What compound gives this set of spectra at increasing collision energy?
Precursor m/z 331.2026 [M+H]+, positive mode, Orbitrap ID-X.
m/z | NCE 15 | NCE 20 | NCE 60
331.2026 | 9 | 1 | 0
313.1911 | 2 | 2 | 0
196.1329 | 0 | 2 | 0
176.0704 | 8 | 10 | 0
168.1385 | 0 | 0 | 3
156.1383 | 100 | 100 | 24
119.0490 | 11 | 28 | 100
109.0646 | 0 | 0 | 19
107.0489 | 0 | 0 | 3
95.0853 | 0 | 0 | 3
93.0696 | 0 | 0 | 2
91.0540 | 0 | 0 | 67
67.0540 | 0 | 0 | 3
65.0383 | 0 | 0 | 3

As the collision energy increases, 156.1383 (C9H18NO+) gives way to 119.0490 (C8H7O+) as the dominant ion.
fragments: 156.1383 C9H18NO+, 119.0490 C8H7O+, 109.0646 C7H9O+, 91.0540 C7H7+
formula: C19H26N2O3
smiles: Cc1ccccc1C(=O)NCC(=O)N1CCC(C2CCOCC2)C1
